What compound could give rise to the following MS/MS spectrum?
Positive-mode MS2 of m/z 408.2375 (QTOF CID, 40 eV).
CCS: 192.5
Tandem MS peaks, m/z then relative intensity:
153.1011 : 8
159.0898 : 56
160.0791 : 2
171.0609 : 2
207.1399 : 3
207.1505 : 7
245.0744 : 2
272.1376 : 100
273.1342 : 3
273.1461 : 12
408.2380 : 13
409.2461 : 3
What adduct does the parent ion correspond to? [M+Na]+
Which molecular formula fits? C21H31N5O2
Structural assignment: Cc1ccc(CN(C)C(=O)NCC2CCN(Cc3nc(C)c(C)o3)CC2)nc1
